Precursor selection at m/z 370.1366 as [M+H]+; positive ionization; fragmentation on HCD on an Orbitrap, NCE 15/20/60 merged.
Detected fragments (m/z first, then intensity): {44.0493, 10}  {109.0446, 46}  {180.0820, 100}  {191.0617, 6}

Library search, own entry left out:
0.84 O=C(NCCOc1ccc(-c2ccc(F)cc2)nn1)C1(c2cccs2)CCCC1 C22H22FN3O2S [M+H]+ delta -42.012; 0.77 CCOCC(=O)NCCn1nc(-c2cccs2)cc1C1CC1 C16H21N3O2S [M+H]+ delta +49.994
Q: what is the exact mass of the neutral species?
369.1289
Candidate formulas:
C15H23N5O2S2 (0.0 ppm), C20H17F2N3O2 (+1.2 ppm), C15H15N9O3 (-1.3 ppm), C14H28ClN3O2S2 (-4.9 ppm); 51 CHNOPSFCl formulas within 5 ppm
Q: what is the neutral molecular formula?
C20H17F2N3O2
Annotate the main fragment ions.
191.0617 C10H8FN2O+; 180.0820 C10H11FNO+; 109.0446 C7H6F+; 44.0493 C2H6N+
Rings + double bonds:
13
Which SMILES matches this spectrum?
O=C(Cc1ccc(F)cc1)NCCOc1ccc(-c2ccc(F)cc2)nn1
